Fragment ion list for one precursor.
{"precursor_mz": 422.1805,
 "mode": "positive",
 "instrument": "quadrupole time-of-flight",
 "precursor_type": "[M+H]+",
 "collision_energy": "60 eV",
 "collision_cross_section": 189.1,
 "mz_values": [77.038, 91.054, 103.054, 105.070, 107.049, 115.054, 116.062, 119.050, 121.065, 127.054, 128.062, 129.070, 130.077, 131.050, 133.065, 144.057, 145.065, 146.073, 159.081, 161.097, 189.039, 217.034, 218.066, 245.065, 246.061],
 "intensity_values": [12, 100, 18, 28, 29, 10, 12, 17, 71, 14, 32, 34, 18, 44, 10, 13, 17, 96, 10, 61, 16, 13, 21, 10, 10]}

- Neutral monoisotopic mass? 421.1726
- Elemental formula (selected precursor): C20H23F3N5O2+
- What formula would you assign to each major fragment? 161.097 C11H13O+, 121.065 C8H9O+, 91.054 C7H7+
- Interpret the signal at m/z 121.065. C8H9O+
- Identify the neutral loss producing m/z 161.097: C9H10F3N5O
- Class-specific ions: 91.054 = benzyl/tropylium
- Anyone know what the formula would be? C20H22F3N5O2
- How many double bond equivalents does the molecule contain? 11
- Contained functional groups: methoxy, tertiary amine, benzene ring, pyrrolidine, pyrimidine, trifluoromethyl
- Connectivity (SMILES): n1c(C(F)(F)F)nn2c(OCC)cc(CN3CCCC3c3cccc(OC)c3)nc12
- Substance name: 1-{[7-ethoxy-2-(trifluoromethyl)-[1,2,4]triazolo[1,5-a]pyrimidin-5-yl]methyl}-2-(3-methoxyphenyl)pyrrolidine
